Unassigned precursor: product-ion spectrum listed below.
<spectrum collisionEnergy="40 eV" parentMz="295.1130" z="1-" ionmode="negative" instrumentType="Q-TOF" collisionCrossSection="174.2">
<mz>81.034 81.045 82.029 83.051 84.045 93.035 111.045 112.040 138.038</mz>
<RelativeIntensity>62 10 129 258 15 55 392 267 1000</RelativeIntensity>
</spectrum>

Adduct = [M-H]-
Formula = C14H20N2O3S
Smiles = O=C(NC1(CCO)CCOC1)c1cnc(CC2CC2)s1
